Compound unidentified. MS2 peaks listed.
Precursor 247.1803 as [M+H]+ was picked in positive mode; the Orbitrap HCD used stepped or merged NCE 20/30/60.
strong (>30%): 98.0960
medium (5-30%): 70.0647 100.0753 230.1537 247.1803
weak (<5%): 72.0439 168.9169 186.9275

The [M+H]+ assignment implies a neutral mass of 247.1803 - 1.0073 = 246.1730 Da.
Of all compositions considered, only C15H22N2O agrees within 5 ppm (error -0.8 ppm, RDBE 6).
Explained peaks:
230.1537 C15H20NO+, loss of ammonia (H3N)
100.0753 C5H10NO+, loss of C10H13N
98.0960 C6H12N+, loss of C9H11NO
70.0647 C4H8N+, loss of C11H15NO
On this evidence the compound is mepivacaine (C15H22N2O), SMILES Cc1cccc(C)c1NC(=O)C1CCCCN1C.
